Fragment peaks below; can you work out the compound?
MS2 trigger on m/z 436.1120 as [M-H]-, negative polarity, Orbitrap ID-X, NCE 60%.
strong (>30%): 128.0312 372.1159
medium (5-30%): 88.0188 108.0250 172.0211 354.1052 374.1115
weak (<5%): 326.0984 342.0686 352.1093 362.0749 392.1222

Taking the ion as [M-H]-, the neutral mass is 436.1120 + 1.0073 = 437.1193 Da.
Tolerance 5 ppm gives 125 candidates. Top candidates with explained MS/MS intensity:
C18H23N5O4S2 +0.3 ppm, 100%
C14H20FN5O10 -0.3 ppm, 100%
C10H16F5N9O5 -0.4 ppm, 100%
C22H22ClF2NO4 -2.9 ppm, 100%
Fragment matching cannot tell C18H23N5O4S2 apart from C22H22ClF2NO4; the correct formula is C22H22ClF2NO4 (-2.9 ppm, RDBE 11).
My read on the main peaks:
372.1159 C21H20ClFNO2-, loss of CHFO2
354.1052 C21H18ClFNO-, loss of CH3FO3
172.0211 C7H4F2NO2-, loss of C15H17ClO2
128.0312 C6H4F2N-, loss of C16H17ClO4
108.0250 C6H3FN-, loss of C16H18ClFO4
Cleavage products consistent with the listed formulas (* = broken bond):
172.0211 *Nc1cc(F)c(C(=O)O)c(F)c1
128.0312 *Nc1cc(F)c(*)c(F)c1
Match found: C22H22ClF2NO4 / CC1(C)CCC(C)(C)c2c1cc(C(=O)Nc1cc(F)c(C(=O)O)c(F)c1)c(O)c2Cl
